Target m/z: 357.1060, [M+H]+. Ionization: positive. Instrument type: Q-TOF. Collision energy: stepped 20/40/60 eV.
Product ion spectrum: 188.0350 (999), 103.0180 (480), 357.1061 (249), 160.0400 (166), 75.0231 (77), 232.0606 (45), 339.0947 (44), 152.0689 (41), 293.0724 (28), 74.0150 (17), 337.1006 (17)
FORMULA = C16H15F3N2O4
SMILES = CC1OCCN(C(=O)c2ccc3c(c2)C(=O)N(C)C3=O)C1C(F)(F)F
NAME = rac-2-methyl-5-[(2R,3R)-2-methyl-3-(trifluoromethyl)morpholine-4-carbonyl]-2,3-dihydro-1H-isoindole-1,3-dione
